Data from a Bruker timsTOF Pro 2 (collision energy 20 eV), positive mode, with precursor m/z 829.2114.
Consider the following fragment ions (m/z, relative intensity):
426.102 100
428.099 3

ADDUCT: [2M+Na]+
FORMULA: C18H18FN5O3S
